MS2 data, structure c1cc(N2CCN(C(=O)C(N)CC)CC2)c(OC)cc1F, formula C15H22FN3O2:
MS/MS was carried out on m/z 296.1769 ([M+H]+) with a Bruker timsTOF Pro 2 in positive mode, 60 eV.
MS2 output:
{92.0497, 70}; {109.0458, 152}; {136.0564, 182}; {137.0637, 98}; {138.0355, 999}; {139.0428, 190}; {151.0435, 76}; {168.0821, 200}
